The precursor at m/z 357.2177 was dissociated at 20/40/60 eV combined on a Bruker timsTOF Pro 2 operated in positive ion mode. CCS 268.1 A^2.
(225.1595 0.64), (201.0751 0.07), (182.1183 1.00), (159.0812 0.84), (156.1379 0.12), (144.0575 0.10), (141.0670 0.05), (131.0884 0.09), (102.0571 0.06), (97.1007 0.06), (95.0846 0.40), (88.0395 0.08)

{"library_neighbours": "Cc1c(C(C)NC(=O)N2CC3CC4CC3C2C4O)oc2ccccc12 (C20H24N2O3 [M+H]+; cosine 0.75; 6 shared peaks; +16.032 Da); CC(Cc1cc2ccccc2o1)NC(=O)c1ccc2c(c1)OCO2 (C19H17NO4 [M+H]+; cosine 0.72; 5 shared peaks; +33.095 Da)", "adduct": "[M+H]+", "formula": "C21H28N2O3", "precursor_ion": "C21H29N2O3+", "smiles": "C1CC(C2COCCN(C(=O)NC(C)c3oc4ccccc4c3C)C2)C1"}
